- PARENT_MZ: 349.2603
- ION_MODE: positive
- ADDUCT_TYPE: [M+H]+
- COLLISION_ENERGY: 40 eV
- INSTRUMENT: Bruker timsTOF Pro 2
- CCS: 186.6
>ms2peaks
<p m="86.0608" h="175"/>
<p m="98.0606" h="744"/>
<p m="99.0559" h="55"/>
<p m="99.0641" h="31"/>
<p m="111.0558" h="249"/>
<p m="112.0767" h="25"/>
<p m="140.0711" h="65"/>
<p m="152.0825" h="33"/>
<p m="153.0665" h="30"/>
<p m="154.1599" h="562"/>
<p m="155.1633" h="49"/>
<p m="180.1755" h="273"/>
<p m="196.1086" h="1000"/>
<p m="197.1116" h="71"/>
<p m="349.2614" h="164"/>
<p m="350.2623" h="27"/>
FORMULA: C19H32N4O2
SMILES: Cc1noc(CCCC(=O)NCCN2CCC3(CCCCC3)CC2)n1
